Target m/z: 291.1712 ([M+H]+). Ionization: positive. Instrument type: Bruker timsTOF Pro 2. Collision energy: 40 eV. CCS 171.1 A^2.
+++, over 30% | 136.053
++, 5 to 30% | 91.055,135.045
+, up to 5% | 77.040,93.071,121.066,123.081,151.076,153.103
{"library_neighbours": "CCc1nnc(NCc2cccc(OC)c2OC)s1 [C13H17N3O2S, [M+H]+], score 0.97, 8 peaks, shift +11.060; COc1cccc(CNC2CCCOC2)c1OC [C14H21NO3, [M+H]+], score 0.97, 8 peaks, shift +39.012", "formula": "C16H22N2O3", "fragments": "136.053 C8H8O2+, 135.045 C8H7O2+, 91.055 C7H7+", "groups": "methoxy; benzene ring", "smiles": "COc1cccc(CNc2cc(C(C)(C)C)on2)c1OC"}
